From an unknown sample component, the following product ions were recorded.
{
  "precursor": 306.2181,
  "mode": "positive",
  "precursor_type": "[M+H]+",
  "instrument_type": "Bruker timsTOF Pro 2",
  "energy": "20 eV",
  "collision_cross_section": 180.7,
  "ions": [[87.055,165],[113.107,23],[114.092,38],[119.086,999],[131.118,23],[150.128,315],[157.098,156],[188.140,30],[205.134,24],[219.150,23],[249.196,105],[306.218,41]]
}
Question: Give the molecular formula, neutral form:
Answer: C17H27N3O2
Question: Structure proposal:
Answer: N(CCNC(=O)N(C)Cc1ccc(CC)cc1)C(=O)C(C)C
